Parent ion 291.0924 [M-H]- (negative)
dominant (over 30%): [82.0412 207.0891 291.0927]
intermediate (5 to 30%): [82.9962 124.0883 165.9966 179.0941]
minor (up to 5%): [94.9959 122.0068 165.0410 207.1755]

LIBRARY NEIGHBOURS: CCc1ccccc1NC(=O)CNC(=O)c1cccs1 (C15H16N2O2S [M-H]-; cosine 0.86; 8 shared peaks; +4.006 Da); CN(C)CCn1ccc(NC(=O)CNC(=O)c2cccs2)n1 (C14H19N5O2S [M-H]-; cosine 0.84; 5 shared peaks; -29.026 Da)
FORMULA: C13H16N4O2S
SMILES: CC(C)n1nccc1NC(=O)CNC(=O)c1cccs1
INSTRUMENT: Bruker timsTOF Pro 2
COLLISION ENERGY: stepped 20/40/60 eV
CCS: 170.9
